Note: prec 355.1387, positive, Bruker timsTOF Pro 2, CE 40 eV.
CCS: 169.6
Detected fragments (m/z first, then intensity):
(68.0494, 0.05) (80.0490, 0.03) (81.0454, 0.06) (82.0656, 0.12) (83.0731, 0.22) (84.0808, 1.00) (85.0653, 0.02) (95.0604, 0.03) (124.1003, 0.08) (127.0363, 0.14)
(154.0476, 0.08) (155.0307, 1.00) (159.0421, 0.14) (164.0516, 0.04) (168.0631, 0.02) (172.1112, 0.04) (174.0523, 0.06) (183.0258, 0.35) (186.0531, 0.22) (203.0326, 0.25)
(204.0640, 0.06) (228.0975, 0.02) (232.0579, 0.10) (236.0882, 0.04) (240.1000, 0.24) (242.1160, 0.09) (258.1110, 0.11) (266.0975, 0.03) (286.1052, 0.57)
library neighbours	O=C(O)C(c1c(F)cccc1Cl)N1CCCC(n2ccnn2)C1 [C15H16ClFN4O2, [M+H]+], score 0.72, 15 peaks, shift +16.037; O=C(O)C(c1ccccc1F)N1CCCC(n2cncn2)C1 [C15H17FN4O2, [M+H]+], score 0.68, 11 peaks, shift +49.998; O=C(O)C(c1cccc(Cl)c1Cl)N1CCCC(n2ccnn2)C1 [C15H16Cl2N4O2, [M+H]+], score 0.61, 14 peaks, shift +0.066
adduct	[M+H]+
formula	C16H17F3N4O2
fragments	286.1052 C14H15F3NO2+; 203.0326 C9H6F3O2+; 183.0258 C9H5F2O2+; 155.0307 C8H5F2O+; 84.0808 C5H10N+
diagnostic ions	84.0808 = tetrahydropyridinium (piperidine type)
smiles	O=C(O)C(c1ccccc1C(F)(F)F)N1CCCC(n2ccnn2)C1
